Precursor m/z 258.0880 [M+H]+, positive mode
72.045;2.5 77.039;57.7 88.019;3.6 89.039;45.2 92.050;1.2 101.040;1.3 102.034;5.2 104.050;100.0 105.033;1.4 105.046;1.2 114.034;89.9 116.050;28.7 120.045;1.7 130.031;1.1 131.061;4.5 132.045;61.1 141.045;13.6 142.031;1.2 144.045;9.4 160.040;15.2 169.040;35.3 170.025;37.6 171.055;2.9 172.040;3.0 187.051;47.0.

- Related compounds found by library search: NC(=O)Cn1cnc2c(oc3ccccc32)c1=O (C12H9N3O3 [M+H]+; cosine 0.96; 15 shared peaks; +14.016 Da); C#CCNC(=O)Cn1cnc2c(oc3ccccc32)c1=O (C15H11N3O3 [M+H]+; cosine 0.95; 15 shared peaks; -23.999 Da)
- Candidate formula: C13H11N3O3
- Structure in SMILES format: CNC(=O)Cn1cnc2c(oc3ccccc32)c1=O
- Instrument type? Bruker timsTOF Pro 2
- Energy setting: 60 eV
- Collision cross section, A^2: 157.8
